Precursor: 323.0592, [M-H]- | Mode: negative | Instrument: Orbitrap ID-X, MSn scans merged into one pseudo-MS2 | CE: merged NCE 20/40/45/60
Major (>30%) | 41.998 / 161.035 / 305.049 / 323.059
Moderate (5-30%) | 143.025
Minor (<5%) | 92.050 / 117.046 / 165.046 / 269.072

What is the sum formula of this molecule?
C18H13ClN2O2
Which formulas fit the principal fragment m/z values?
305.049 C18H10ClN2O-, 269.072 C18H9N2O-, 161.035 C8H5N2O2-, 143.025 C8H3N2O-, 92.050 C6H6N-, 41.998 CNO-
Which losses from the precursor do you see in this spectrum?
H2O (water) to 305.049
Diagnostic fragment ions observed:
41.998 = cyanate
Give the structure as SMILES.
NC(=O)c1ccccc1NC(=O)c1cccc2c(Cl)cccc12
Which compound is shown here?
N-[2-(aminocarbonyl)phenyl]-5-chloro-1-naphthamide
